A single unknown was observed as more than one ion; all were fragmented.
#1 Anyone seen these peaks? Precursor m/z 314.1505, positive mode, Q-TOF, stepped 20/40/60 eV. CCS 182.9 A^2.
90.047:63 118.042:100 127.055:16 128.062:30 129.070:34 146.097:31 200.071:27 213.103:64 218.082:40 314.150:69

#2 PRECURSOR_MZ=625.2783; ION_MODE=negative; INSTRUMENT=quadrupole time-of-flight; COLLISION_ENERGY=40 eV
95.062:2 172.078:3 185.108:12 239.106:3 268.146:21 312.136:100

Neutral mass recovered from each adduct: 313.1432 from 314.1505 as [M+H]+; 313.1428 from 625.2783 as [2M-H]-.
Q: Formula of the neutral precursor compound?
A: C17H19N3O3
Q: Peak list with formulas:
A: from the [2M-H]- precursor, 312.136 C17H18N3O3-; 268.146 C16H18N3O-; 185.108 C12H13N2-; 172.078 C11H10NO-
Q: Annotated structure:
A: Cc1cc(C)n(Cc2ccc(C(=O)NC3(C(=O)O)CC3)cc2)n1
Q: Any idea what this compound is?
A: 1-{4-[(3,5-dimethyl-1H-pyrazol-1-yl)methyl]benzamido}cyclopropane-1-carboxylic acid
